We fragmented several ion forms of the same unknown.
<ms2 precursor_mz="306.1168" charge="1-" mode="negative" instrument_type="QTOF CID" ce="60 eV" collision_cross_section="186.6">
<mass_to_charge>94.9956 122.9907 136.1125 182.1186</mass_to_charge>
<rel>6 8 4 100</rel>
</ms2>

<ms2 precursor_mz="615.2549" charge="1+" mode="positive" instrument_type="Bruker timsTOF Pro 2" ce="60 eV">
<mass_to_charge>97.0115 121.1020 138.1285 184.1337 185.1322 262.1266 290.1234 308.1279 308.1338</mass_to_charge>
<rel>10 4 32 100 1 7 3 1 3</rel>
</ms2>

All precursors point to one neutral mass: 307.1241 from 306.1168 as [M-H]-, 307.1238 from 615.2549 as [2M+H]+.
Formula	C16H21NO3S
Fragments	from the [2M+H]+ precursor, 262.1266 C15H20NOS+, 184.1337 C10H18NO2+, 138.1285 C9H16N+, 121.1020 C9H13+, 97.0115 C5H5S+
Smiles	O=C(O)C1CCC2CCCCC2N1C(=O)Cc1ccsc1
